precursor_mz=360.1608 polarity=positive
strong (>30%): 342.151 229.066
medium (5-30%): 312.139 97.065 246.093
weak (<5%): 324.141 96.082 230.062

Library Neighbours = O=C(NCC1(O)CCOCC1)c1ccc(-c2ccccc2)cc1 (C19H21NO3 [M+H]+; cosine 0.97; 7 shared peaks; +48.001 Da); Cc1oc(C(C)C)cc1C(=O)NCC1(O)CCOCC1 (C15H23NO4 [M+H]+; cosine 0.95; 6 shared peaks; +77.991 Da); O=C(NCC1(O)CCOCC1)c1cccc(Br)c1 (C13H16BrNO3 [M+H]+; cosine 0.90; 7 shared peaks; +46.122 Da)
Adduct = [M+H]+
Formula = C20H22FNO4
Neutral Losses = H2O (water) to 342.151
Rdbe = 10
Smiles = COc1ccc(-c2ccc(C(=O)NCC3(O)CCOCC3)c(F)c2)cc1
Instrument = Bruker timsTOF Pro 2
Collision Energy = 20 eV
Ccs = 190.7
